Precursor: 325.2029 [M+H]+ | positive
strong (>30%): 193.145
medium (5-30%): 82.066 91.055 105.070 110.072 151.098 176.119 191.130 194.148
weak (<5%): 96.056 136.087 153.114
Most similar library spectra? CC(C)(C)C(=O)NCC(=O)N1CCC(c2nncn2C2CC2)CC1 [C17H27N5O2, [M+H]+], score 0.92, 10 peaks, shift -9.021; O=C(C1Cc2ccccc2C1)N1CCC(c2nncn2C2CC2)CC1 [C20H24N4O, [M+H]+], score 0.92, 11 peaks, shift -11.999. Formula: C19H24N4O. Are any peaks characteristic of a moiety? 91.055 = benzyl/tropylium. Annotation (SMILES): O=C(CCc1ccccc1)N1CCC(c2nncn2C2CC2)CC1. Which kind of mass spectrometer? Bruker timsTOF Pro 2. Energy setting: 40 eV. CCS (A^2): 173.1.
